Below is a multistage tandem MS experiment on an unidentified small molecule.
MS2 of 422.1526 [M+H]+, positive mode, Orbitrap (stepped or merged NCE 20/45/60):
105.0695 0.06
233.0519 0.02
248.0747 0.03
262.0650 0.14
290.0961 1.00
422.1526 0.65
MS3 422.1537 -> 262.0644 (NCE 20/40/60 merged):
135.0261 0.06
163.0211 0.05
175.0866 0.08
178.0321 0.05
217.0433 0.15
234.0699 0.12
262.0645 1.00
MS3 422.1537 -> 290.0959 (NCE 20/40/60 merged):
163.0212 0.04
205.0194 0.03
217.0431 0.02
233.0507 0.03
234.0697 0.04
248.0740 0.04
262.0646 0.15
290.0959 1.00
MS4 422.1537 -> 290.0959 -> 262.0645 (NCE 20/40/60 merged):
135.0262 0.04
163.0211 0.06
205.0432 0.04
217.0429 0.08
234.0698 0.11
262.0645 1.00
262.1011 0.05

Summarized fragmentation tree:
C23H24N3O3S+ -(C11H12O)-> C12H12N3O2S+
C23H24N3O3S+ -(C9H8O)-> C14H16N3O2S+ -(C2H4)-> C12H12N3O2S+
Q: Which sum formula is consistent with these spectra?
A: C23H23N3O3S
Q: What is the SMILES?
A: CCN1C(=O)COc2ccc(-c3nc(NC(=O)CCc4ccccc4)sc3C)cc21
